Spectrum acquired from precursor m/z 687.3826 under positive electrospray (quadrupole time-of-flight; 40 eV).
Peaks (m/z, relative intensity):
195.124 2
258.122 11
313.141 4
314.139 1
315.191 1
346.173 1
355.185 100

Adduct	[2M+Na]+
Neutral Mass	332.1961
Precursor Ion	C32H48N12NaO4+
Fragments	355.185 C16H24N6NaO2+, 258.122 C12H17N3NaO2+
Formula	C16H24N6O2
Rdbe	8
Groups	alcohol, piperidine, pyrimidine
Smiles	CC(C)Oc1cc(N2CCCC(O)(Cc3nncn3C)C2)ncn1
Name	3-[(4-methyl-4H-1,2,4-triazol-3-yl)methyl]-1-[6-(propan-2-yloxy)pyrimidin-4-yl]piperidin-3-ol
